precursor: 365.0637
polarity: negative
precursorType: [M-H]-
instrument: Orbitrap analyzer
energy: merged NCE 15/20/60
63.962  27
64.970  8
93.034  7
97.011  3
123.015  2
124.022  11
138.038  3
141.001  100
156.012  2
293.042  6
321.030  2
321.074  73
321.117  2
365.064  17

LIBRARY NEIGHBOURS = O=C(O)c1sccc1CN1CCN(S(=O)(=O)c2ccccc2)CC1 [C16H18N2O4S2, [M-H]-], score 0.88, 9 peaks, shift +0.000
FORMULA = C16H18N2O4S2
FRAGMENTS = 321.074 C15H17N2O2S2-; 141.001 C6H5O2S-; 63.962 O2S-
SMILES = O=C(O)C(c1ccsc1)N1CCN(S(=O)(=O)c2ccccc2)CC1
